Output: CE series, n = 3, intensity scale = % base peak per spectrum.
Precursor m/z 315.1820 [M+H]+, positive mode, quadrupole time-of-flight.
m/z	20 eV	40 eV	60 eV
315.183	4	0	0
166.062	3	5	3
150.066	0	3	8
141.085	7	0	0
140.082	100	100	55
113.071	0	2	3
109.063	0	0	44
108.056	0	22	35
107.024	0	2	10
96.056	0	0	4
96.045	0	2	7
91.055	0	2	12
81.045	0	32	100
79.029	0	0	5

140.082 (C6H10N3O+) is most intense at low collision energy but is overtaken by 81.045 (C4H5N2+) at high collision energy.
Main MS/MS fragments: 140.082 C6H10N3O+; 108.056 C5H6N3+; 91.055 C7H7+; 81.045 C4H5N2+. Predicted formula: C17H22N4O2. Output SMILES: COCc1cc(NC(=O)NC(C)CCc2ccccc2)ncn1.
